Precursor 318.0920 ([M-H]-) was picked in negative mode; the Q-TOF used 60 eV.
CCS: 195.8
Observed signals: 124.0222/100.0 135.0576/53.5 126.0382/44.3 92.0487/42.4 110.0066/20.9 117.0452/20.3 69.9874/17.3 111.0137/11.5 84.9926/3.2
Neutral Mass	319.0991
Fragments	135.0576 C7H7N2O-; 126.0382 C6H8NS-; 124.0222 C6H6NS-
Formula	C15H17N3O3S
Smiles	CCc1cnc(CCNC(=O)c2ccc(C(=O)O)c(C)n2)s1
Name	6-{[2-(5-ethyl-1,3-thiazol-2-yl)ethyl]carbamoyl}-2-methylpyridine-3-carboxylic acid
